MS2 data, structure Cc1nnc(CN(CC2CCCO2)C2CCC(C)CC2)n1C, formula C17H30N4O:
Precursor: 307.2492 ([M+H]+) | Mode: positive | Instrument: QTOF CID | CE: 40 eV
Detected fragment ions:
moz = [70.067,83.050,85.066,96.082,97.102,114.092,154.123,210.186];
i = [22.6,3.8,2.6,3.1,15.6,98.5,3.5,100.0];
CCS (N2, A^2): 179.8
